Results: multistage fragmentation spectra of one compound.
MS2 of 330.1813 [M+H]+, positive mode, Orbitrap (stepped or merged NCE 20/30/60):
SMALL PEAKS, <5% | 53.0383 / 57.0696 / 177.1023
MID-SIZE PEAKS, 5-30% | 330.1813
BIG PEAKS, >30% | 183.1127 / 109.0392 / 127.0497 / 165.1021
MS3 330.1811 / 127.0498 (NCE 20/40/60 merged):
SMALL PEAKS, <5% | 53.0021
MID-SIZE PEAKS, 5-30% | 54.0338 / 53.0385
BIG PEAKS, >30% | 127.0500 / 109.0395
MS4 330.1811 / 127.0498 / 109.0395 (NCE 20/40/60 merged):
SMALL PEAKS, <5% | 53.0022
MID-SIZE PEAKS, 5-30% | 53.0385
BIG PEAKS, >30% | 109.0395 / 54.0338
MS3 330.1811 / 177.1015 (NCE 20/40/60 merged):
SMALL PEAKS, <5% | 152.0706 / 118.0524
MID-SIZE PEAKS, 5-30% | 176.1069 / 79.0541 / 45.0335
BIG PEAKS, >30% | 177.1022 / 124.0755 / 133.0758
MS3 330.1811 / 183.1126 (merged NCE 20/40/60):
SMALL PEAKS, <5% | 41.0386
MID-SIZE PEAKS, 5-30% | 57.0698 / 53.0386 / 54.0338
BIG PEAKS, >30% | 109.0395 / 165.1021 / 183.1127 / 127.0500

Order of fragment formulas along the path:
C18H24N3O3+, minus C8H11NO2 gives C10H13N2O+
Formula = C18H23N3O3
Smiles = CCC(C)n1nc(C(=O)N2CCOc3ccc(OC)cc32)cc1C
